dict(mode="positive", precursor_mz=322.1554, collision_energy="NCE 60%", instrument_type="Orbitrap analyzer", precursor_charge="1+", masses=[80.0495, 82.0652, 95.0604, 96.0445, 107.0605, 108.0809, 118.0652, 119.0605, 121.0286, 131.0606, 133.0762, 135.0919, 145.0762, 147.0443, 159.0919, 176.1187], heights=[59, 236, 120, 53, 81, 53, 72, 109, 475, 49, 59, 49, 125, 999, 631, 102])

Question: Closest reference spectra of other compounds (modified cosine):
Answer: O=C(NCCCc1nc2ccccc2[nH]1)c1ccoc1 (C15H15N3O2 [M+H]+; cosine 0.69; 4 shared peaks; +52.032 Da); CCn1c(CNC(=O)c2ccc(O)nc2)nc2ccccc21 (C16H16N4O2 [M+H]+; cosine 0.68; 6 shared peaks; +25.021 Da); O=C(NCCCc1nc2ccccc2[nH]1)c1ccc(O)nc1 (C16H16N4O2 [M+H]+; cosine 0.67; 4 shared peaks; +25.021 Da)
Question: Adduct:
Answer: [M+H]+
Question: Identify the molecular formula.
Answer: C19H19N3O2
Question: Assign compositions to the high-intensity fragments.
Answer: 159.0919 C10H11N2+; 147.0443 C9H7O2+; 121.0286 C7H5O2+
Question: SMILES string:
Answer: O=C(C=CN1CC2CC1CN2c1ccccn1)c1ccccc1O
